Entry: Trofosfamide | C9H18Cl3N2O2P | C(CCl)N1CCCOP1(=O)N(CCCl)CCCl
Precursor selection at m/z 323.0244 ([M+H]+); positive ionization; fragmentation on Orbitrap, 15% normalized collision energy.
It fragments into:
dominant (over 30%): 323.0246 [C9H19Cl3N2O2P+]. intermediate (5 to 30%): 106.0418 [C4H9ClN+]; 182.0134; 200.0240. minor (up to 5%): 92.0261 [C3H7ClN+]; 140.0029 [C4H8Cl2N+]; 153.9820 [C3H6ClNO2P+]; 294.9939 [C7H15Cl3N2O2P+].
